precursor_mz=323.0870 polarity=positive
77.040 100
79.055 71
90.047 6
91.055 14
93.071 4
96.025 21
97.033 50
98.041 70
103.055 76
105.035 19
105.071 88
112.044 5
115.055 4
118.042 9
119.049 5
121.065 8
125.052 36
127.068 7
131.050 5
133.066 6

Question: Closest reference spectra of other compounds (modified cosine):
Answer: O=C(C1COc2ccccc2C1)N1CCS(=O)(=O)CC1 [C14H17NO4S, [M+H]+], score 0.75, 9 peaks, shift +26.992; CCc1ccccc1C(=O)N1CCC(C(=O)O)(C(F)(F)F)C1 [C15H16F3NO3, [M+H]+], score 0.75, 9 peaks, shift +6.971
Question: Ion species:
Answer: [M+H]+
Question: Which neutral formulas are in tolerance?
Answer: C15H15FN2O3S (+3.0 ppm), C10H22Cl2FN2O2P (+5.4 ppm), C18H14N2O2S (+6.6 ppm), C16H16FO4P (+8.4 ppm); 88 CHNOPSFCl formulas within 10 ppm
Question: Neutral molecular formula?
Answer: C15H15FN2O3S
Question: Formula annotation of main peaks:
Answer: 127.068 C6H8FN2+; 125.052 C6H6FN2+; 98.041 C5H5FN+; 96.025 C5H3FN+; 91.055 C7H7+
Question: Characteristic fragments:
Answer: 91.055 = benzyl/tropylium
Question: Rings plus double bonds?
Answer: 9
Question: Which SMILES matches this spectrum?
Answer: CC1Cc2cccc(S(=O)(=O)N(C)c3ccc(F)cn3)c2O1
Question: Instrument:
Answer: Bruker timsTOF Pro 2
Question: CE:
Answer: 60 eV
Question: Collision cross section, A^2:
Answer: 163.1
